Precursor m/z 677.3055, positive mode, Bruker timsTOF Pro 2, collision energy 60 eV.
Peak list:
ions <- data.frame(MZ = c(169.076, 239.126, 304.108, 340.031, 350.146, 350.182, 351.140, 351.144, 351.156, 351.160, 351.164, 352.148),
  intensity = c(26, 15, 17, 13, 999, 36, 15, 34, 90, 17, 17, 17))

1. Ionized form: [2M+Na]+
2. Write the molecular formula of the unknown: C18H21N3O3
3. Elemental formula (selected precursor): C36H42N6NaO6+
4. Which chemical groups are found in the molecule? amide; methoxy; benzene ring; pyridine; pyrrolidine
5. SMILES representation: CNC(=O)C1(COC)CCCN1C(=O)c1cccc2cnccc12
